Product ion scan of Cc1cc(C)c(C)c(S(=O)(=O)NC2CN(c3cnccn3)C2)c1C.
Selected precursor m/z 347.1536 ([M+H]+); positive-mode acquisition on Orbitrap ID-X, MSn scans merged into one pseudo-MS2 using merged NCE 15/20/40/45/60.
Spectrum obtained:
42.0338 : 36 "C2H4N+",
43.0416 : 57 "C2H5N+",
52.0181 : 25 "C3H2N+",
81.0446 : 32 "C4H5N2+",
91.0540 : 29,
97.0396 : 21,
105.0698 : 81,
108.0555 : 212 "C5H6N3+",
120.0556 : 167 "C6H6N3+",
121.0635 : 29 "C6H7N3+",
133.1011 : 202 "C10H13+",
134.0711 : 54 "C7H8N3+",
347.1530 : 1000 "C17H23N4O2S+"
